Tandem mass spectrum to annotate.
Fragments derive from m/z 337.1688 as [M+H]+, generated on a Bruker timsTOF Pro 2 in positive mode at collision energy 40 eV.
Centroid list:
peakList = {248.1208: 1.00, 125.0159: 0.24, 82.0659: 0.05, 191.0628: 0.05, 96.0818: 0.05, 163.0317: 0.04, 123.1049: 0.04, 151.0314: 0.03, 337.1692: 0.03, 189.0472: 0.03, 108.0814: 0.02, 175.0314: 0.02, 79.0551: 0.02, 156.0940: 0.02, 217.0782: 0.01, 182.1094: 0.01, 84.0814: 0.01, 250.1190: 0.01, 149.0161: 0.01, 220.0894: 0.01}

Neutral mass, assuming [M+H]+: 337.1688 - 1.0073 = 336.1615 Da.
Within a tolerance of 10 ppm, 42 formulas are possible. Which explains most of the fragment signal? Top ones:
C16H24N4O2S -1.4 ppm, 99%
C13H22F2N4O4 +1.8 ppm, 99%
C18H25ClN2O2 +3.2 ppm, 99%
C16H21FN4O3 +5.2 ppm, 100%
C10H22FN8O2P +8.3 ppm, 100%
No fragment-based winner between C18H25ClN2O2 and C16H21FN4O3; C18H25ClN2O2 is assigned (+3.2 ppm, RDBE 7).
Given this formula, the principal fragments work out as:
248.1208 C15H19ClN+, loss of C3H7NO2
163.0317 C10H8Cl+, loss of C8H18N2O2
151.0314 C9H8Cl+, loss of C9H18N2O2
125.0159 C7H6Cl+, loss of C11H20N2O2; chlorobenzyl
123.1049 C8H13N+, loss of C10H13ClNO2
96.0818 C6H10N+, loss of C12H16ClNO2
82.0659 C5H8N+, loss of C13H18ClNO2
Substructure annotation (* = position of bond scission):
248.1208 *C(c1ccc(Cl)cc1)C1CC2CCC(C1)N2C
125.0159 *C(*)c1ccc(Cl)cc1
123.1049 *C1CC2CCC(C1)N2C
82.0659 *C1CCC(*)N1C
The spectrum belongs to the C18H25ClN2O2 compound COCC(=O)NC(c1ccc(Cl)cc1)C1CC2CCC(C1)N2C.
